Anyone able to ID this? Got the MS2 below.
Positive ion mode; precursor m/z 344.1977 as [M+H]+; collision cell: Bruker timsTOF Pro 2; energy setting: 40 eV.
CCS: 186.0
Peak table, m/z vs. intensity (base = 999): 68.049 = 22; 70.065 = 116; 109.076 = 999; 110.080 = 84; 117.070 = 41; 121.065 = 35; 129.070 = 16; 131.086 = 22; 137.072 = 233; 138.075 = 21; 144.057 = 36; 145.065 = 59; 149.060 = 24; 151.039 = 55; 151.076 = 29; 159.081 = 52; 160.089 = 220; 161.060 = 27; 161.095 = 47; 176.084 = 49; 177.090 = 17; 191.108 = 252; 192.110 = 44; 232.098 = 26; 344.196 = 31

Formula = C19H25N3O3
Smiles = COc1ccc(C2CCCN2C(=O)Cc2c(C)n[nH]c2C)cc1OC
Name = 1-[2-(3,4-dimethoxyphenyl)pyrrolidin-1-yl]-2-(3,5-dimethyl-1H-pyrazol-4-yl)ethan-1-one
